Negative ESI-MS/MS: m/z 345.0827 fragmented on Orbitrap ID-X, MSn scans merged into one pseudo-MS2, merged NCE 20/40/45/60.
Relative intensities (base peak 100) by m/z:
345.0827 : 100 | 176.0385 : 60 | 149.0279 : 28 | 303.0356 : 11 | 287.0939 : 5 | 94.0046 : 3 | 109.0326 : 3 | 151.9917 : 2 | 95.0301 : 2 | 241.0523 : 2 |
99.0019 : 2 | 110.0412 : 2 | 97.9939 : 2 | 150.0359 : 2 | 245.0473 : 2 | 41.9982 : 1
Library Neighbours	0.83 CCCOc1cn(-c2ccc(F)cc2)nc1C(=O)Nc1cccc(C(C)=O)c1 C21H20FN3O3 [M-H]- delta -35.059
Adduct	[M-H]-
Neutral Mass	346.0900
Formula	C16H15FN4O2S
Fragments	303.0356 C13H8FN4O2S-
Smiles	CCCOc1cn(-c2ccc(F)cc2)nc1C(=O)Nc1nccs1
